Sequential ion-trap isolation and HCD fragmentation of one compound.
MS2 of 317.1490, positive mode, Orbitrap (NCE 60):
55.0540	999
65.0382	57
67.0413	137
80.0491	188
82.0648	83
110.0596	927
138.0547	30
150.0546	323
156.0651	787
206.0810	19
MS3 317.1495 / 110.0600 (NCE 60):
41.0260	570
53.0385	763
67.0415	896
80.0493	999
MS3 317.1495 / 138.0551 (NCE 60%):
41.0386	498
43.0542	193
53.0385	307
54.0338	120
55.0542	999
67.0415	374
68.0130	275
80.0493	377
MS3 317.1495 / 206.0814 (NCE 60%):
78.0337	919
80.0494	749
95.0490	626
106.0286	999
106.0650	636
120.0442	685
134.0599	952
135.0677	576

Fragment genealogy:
C17H21N2O4+, minus C11H13NO3 gives C6H8NO+
C17H21N2O4+, minus C10H13NO2 gives C7H8NO2+
C17H21N2O4+, minus C6H9NO gives C11H12NO3+
1. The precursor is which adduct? [M+H]+
2. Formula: C17H20N2O4
3. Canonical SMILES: CCCc1nc(C(=O)N2CC(C)Oc3ccc(OC)cc32)co1
